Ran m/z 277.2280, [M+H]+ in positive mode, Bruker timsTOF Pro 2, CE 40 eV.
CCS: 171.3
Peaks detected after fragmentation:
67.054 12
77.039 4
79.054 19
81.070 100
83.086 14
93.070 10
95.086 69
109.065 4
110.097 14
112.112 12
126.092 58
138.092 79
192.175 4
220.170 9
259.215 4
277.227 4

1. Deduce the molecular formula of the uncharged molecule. C17H28N2O
2. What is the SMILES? O=C(NC1CC1)C1CCCC(NCC2CC=CCC2)C1
